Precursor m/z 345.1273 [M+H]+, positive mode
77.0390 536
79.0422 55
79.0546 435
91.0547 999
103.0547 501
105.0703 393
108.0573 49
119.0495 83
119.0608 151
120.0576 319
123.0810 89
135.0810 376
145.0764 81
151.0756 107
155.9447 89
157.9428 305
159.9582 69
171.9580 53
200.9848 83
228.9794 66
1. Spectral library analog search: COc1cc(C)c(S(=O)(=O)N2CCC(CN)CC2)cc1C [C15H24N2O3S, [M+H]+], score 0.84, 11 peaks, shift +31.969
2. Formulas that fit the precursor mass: C18H17F5O (+0.2 ppm), C18H20N2O3S (+1.6 ppm), C14H26ClFO4S (-7.0 ppm); 82 CHNOPSFCl formulas within 10 ppm
3. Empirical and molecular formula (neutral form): C18H20N2O3S
4. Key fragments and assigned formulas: 103.0547 C8H7+; 91.0547 C7H7+; 77.0390 C6H5+
5. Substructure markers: 77.0390 = phenyl
6. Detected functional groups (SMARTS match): methoxy, sulfonamide, benzene ring
7. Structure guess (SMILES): Cc1cc(S(=O)(=O)N2CCN=C2c2ccccc2)c(C)cc1OC
8. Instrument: Bruker timsTOF Pro 2
9. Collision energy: 60 eV
10. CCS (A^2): 175.0
